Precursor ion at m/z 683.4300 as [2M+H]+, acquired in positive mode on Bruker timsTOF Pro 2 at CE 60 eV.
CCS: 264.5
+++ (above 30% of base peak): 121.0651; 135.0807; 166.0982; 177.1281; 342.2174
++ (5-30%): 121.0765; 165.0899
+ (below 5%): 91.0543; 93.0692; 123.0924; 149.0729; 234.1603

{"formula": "C20H27N3O2", "fragments": "342.2174 C20H28N3O2+, 177.1281 C12H17O+, 166.0982 C8H12N3O+, 121.0765 C7H9N2+, 121.0651 C8H9O+", "smiles": "O(C)c1ccccc1C(NC(=O)N(C)Cc1ccncc1)C(C)(C)C", "name": "3-[1-(2-methoxyphenyl)-2,2-dimethylpropyl]-1-methyl-1-[(pyridin-4-yl)methyl]urea"}
